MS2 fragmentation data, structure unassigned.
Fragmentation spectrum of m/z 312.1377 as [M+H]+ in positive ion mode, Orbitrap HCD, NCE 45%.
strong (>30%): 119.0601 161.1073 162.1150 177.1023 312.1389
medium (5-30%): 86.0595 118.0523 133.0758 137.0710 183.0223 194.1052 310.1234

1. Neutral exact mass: 311.1304
2. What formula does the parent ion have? C14H22N3O3S+
3. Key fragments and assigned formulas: 162.1150 C10H14N2+, 161.1073 C10H13N2+, 119.0601 C7H7N2+, 118.0523 C7H6N2+, 86.0595 C4H8NO+
4. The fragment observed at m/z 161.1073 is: C10H13N2+
5. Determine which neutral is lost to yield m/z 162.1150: C4H8NO3S
6. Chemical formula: C14H21N3O3S
7. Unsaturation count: 6
8. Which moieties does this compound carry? aniline nitrogen, sulfonamide, benzene ring, morpholine, pyrrolidine
9. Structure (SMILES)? Nc1cc(S(=O)(=O)N2CCOCC2)ccc1N1CCCC1
